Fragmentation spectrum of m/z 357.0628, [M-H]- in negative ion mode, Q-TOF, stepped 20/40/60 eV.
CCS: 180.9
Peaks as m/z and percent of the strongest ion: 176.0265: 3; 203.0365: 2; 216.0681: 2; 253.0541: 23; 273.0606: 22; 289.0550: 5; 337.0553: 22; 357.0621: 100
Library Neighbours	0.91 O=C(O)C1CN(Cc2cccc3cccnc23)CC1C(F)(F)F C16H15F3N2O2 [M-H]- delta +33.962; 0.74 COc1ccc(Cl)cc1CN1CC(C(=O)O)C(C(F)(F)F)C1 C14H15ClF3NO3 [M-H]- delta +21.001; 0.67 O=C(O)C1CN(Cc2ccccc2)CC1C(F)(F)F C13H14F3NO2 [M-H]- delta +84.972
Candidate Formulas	C16H14ClF3N2O2 (+1.4 ppm), C14H10F4N4O3 (+3.3 ppm), C9H19ClF3N2O5P (+8.0 ppm); 139 CHNOPSFCl formulas within 10 ppm
Formula	C16H14ClF3N2O2
Smiles	O=C(O)C1CN(Cc2ccc(Cl)c3cccnc23)CC1C(F)(F)F
